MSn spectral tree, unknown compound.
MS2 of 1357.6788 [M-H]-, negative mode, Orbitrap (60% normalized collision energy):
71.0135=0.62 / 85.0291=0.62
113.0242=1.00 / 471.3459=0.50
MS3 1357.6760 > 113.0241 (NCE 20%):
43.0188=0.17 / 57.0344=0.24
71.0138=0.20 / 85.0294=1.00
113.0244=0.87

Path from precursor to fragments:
C67H105O28- -(C62H100O25)-> C5H5O3-
Formula: C67H106O28
Smiles: C1C=C2C3CC(C)(C)C(OC(=O)C(C)=CCCC(C)(O)C=C)CC3(C(=O)O)CCC2(C)C2(C)CCC3C(C)(C)C(OC4OC(COC5OCC(O)C(O)C5O)C(O)C(OC5OCC(O)C(O)C5O)C4OC4OC(CO)C(O)C(O)C4OC4OCC(O)C(O)C4O)CCC3(C)C12
